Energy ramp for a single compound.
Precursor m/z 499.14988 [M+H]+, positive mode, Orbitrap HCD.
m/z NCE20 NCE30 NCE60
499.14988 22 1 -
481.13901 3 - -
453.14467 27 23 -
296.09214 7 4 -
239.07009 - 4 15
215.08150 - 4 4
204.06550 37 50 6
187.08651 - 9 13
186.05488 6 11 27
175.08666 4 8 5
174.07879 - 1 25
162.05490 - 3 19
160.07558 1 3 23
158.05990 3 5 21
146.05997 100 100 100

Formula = C28H22N2O7
Name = EiM07-29406
Smiles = O=C(COc1ccc2c(-c3ccccc3)cc(=O)oc2c1)NC(Cc1c[nH]c2ccc(O)cc12)C(=O)O
